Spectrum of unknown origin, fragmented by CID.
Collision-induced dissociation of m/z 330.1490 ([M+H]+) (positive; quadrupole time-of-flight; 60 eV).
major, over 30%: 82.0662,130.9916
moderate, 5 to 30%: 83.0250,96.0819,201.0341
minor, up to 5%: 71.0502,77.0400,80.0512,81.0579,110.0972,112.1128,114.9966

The [M+H]+ assignment implies a neutral mass of 330.1490 - 1.0073 = 329.1417 Da.
Entry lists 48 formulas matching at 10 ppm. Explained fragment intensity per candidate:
C14H20F5NO2 +0.9 ppm, 94%
C12H17F2N7O2 +1.7 ppm, 63%
C14H23N3O4S +2.4 ppm, 97%
C12H25FNO6P +4.2 ppm, 95%
C9H21F2N7O2S -8.6 ppm, 95%
Best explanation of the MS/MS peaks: C14H23N3O4S (+2.4 ppm, RDBE 5).
Fragment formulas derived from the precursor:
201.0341 C7H9N2O3S+, loss of C7H15NO
130.9916 C3H3N2O2S+, loss of C11H21NO2
114.9966 C3H3N2OS+, loss of C11H21NO3
110.0972 C7H12N+, loss of C7H12N2O4S
96.0819 C6H10N+, loss of C8H14N2O4S
82.0662 C5H8N+, loss of C9H16N2O4S
81.0579 C5H7N+, loss of C9H17N2O4S
71.0502 C4H7O+, loss of C10H17N3O3S
The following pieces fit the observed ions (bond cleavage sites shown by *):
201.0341 *S(=O)(=O)c1cnn(C2CCOC2)c1
130.9916 *n1cc(S(*)(=O)=O)cn1
110.0972 *N1CCC(*)(CC)CC1
71.0502 *C1CCOC1
With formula C14H23N3O4S, the structure that explains the spectrum is n1(C2CCOC2)cc(S(=O)(=O)N2CCC(O)(CC)CC2)cn1.
